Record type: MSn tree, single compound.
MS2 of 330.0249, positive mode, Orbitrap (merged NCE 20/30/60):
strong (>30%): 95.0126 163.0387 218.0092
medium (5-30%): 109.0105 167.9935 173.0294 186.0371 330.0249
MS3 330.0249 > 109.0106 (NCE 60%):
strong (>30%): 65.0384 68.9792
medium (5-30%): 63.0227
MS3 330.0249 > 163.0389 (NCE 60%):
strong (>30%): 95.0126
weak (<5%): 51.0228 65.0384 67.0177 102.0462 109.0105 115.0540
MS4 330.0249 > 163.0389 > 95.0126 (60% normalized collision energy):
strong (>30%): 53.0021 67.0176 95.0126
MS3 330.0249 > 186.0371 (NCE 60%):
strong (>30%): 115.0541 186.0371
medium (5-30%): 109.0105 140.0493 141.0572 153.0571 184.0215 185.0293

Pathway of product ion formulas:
C16H12NO3S2+ -(C7H5NS2)-> C9H7O3+ -(C4H4O)-> C5H3O2+
ADDUCT	[M+H]+
FORMULA	C16H11NO3S2
SMILES	O=C(OCC#CCSc1nc2ccccc2s1)c1ccco1
